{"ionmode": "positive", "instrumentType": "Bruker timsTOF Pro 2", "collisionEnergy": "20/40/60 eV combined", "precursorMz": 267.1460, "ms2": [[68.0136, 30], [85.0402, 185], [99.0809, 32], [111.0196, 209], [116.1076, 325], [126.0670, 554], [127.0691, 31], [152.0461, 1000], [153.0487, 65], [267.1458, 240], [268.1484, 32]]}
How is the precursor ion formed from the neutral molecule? [M+H]+
Which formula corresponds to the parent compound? C12H18N4O3
Which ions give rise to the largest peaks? 152.0461 C6H6N3O2+; 126.0670 C5H8N3O+; 116.1076 C6H14NO+; 99.0809 C6H11O+
Which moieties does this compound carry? methoxy; urea; pyrimidine
Candidate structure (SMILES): COc1cc(NC(=O)NCC2(C)CCOC2)ncn1
